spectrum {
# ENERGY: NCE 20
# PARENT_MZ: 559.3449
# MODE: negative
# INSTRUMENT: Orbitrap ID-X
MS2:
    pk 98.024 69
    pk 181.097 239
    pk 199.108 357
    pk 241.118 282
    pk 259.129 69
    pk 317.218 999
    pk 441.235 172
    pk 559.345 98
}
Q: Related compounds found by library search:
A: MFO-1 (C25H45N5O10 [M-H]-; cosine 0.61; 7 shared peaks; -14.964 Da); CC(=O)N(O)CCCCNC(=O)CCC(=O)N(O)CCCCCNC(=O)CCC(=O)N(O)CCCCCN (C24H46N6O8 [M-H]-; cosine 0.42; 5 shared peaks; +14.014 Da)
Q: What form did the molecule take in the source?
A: [M-H]-
Q: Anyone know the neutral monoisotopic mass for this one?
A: 560.3534
Q: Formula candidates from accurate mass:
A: C26H46F6N4O2 (-0.6 ppm), C33H49FO6 (+1.5 ppm), C25H48N6O8 (-2.1 ppm); 93 CHNOPSFCl formulas within 5 ppm
Q: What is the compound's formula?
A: C25H48N6O8
Q: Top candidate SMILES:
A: CC(=O)N(O)CCCCCNC(=O)CCC(=O)N(O)CCCCCNC(=O)CCC(=O)N(O)CCCCCN
Q: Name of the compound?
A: deferoxamine
